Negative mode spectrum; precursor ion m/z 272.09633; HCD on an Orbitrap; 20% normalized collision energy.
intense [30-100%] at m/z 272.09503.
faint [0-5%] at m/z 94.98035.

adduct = [M-H]-
formula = C12H19NO4S
smiles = OC(CN(CC)c1cccc(C)c1)CS(=O)(=O)O
